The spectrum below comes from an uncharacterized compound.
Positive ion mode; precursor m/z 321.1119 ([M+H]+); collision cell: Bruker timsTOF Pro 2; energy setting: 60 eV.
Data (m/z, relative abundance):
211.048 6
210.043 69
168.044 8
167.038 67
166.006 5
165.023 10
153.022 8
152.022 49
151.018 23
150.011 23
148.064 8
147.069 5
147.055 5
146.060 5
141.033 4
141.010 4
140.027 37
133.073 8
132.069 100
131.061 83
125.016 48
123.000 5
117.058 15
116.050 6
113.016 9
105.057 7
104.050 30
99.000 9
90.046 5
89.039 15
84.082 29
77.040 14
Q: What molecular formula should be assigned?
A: C15H17ClN4O2
Q: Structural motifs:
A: amide, benzene ring, aryl chloride
Q: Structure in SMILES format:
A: Cc1cc(Cl)ccc1-n1cnc(=O)n1C(C)C(=O)NC1CC1
